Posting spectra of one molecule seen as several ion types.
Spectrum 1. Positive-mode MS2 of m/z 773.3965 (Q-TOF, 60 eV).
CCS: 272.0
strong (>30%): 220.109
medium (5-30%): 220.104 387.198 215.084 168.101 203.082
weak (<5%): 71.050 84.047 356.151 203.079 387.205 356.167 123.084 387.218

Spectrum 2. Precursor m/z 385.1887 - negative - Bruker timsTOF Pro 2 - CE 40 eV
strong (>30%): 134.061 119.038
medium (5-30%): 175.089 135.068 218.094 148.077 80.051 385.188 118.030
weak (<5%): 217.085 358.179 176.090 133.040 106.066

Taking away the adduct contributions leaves 386.1946 from 773.3965 as [2M+H]+; 386.1960 from 385.1887 as [M-H]-.
Question: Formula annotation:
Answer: C20H26N4O4
Question: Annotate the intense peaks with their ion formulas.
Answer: from the [M-H]- precursor, 218.094 C11H12N3O2-; 175.089 C10H11N2O-; 148.077 C9H10NO-; 134.061 C8H8NO-; 80.051 C5H6N-
Question: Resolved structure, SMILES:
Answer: Cc1noc2nc(C(C)C)cc(C(=O)NC3CCC(=O)NC3C3CCCO3)c12
